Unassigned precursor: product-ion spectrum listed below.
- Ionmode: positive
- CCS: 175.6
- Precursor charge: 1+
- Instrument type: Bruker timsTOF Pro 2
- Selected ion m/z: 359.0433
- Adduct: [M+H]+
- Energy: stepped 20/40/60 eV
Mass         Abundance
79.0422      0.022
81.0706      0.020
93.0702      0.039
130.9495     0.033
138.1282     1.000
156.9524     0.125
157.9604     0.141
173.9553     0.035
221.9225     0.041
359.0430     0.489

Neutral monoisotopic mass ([M+H]+): 359.0433 - 1.0073 = 358.0360 Da
Elemental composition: C14H19BrN2O2S, +2.7 ppm, RDBE 6.
Breaking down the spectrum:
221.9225 C5H5BrNO2S+, loss of C9H15N
157.9604 C5H5BrN+, loss of C9H15NO2S
156.9524 C5H4BrN+, loss of C9H16NO2S
138.1282 C9H16N+, loss of C5H4BrNO2S
93.0702 C7H9+, loss of C7H11BrN2O2S
For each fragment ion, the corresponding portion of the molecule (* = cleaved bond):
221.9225 *S(=O)(=O)c1cncc(Br)c1
157.9604 *c1cncc(Br)c1
156.9524 *c1cncc(Br)c1
138.1282 *N1CC(C)(C)C2CCCC21
Solution: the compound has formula C14H19BrN2O2S and SMILES CC1(C)CN(S(=O)(=O)c2cncc(Br)c2)C2CCCC21.
